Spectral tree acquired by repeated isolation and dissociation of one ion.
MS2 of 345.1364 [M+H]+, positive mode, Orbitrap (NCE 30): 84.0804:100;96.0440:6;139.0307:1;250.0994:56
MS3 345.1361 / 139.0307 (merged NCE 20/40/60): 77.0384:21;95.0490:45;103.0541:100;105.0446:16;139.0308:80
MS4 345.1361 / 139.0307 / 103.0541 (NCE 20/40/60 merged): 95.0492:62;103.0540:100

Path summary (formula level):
C19H22ClN2O2+, minus C11H14N2O2 gives C8H8Cl+, minus ClH gives C8H7+
Formula: C19H21ClN2O2
Smiles: O=C(CCc1cccc(Cl)c1)N1CCCC(Oc2ccncc2)C1
